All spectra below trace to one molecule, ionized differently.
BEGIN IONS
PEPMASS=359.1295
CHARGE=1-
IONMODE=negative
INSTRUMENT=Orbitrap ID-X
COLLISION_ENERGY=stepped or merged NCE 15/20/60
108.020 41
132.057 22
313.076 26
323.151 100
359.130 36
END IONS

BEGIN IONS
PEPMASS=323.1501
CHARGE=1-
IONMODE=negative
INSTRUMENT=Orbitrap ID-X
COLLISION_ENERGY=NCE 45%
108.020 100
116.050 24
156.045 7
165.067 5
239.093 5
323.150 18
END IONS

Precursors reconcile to 324.1601 from 359.1295 as [M+Cl]-; 324.1574 from 323.1501 as [M-H]-.
formula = C18H20N4O2
fragments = from the [M+Cl]- precursor, 323.151 C18H19N4O2-; 132.057 C7H6N3-; 108.020 C4H2N3O-
smiles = O=C(Cn1ccc2ccccc21)Nc1cnn(C2CCOCC2)c1
